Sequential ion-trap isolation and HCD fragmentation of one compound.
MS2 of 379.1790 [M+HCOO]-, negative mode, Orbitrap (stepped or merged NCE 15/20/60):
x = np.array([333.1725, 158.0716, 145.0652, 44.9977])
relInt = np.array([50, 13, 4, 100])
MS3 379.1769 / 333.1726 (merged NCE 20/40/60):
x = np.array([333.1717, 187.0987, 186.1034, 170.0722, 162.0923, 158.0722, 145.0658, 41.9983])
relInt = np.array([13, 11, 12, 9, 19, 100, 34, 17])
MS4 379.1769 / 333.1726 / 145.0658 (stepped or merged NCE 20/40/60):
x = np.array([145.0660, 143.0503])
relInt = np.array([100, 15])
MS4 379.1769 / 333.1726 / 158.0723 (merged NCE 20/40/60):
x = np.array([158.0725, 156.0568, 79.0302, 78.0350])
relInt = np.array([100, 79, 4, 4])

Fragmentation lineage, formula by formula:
C21H23N4O3-, minus CH2O2 gives C20H21N4O-, minus C10H12N4 gives C10H9O-
C21H23N4O3-, minus CH2O2 gives C20H21N4O-, minus C11H13NO gives C9H8N3-
Question: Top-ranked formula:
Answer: C20H22N4O
Question: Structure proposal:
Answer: Cc1ccccc1CCC(=O)NCc1cncc(-c2ccnn2C)c1
